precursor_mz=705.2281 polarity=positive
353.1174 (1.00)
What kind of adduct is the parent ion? [2M+H]+. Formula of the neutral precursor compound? C16H20N2O5S. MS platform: Bruker timsTOF Pro 2. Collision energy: 20 eV. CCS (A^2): 268.8.
